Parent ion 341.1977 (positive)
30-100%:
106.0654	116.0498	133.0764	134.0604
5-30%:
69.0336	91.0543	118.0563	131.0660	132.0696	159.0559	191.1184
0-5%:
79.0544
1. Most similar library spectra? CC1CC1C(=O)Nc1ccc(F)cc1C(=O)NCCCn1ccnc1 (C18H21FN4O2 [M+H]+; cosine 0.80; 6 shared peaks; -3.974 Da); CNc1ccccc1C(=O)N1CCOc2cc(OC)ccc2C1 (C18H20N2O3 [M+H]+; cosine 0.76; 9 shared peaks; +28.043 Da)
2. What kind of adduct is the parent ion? [M+H]+
3. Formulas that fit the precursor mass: C16H33FO2S2 (-0.5 ppm), C19H24N4O2 (+1.5 ppm), C12H29FN6S2 (+7.4 ppm); 39 CHNOPSFCl formulas within 10 ppm
4. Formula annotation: C19H24N4O2
5. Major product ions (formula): 191.1184 C11H15N2O+; 134.0604 C8H8NO+; 133.0764 C8H9N2+; 116.0498 C8H6N+; 106.0654 C7H8N+
6. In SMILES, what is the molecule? n1ccn(CCCNC(=O)c2ccccc2N(C)C(=O)C2CC2)c1C
7. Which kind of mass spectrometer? Bruker timsTOF Pro 2
8. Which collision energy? 60 eV
9. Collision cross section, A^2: 172.3
